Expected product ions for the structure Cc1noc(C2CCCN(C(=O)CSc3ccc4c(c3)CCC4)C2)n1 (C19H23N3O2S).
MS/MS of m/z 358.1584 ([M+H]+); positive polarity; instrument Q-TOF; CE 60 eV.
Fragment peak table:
{80.0624, 3} {84.0810, 11}(C5H10N+) {111.0924, 6}(C6H11N2+) {115.0554, 20}(C9H7+) {116.0628, 100}(C9H8+) {130.0785, 8} {139.0862, 40}(C7H11N2O+) {147.0252, 15} {148.0353, 28}(C9H8S+) {152.0599, 3} {161.0444, 16}(C10H9S+) {163.0581, 9}(C10H11S+)
CCS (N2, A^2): 272.7
